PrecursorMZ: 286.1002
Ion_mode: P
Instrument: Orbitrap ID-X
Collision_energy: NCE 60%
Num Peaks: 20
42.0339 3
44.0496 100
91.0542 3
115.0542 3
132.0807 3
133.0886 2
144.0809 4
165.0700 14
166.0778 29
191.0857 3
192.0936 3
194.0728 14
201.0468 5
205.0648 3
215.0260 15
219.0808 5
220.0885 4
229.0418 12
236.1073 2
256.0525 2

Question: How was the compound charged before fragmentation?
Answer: [M+H]+
Question: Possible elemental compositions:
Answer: C7H19N5O3S2 (0.0 ppm), C12H13F2N3O3 (+1.5 ppm), C9H18Cl2FN5 (+2.1 ppm), C17H16ClNO (+3.1 ppm); 15 CHNOPSFCl formulas within 5 ppm
Question: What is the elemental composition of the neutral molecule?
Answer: C17H16ClNO
Question: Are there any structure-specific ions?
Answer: 91.0542 = benzyl/tropylium
Question: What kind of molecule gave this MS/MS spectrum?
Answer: Benzoxepines / Dibenzoxepines
Question: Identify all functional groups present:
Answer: tertiary amine; benzene ring; pyrrolidine; aryl chloride
Question: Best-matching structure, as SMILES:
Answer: CN1CC2c3ccccc3Oc3ccc(Cl)cc3C2C1
Question: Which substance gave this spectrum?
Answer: Asenapine
